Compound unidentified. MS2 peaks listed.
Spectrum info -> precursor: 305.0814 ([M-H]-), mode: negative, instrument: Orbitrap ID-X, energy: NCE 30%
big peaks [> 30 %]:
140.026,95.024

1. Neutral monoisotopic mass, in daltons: 306.0884
2. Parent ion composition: C14H14ClN4O2-
3. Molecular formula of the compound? C14H15ClN4O2
4. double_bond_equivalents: 9
5. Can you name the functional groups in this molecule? urea, benzene ring, aryl chloride
6. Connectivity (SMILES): Cc1c(Cl)cccc1NC(=O)NCCn1ncccc1=O
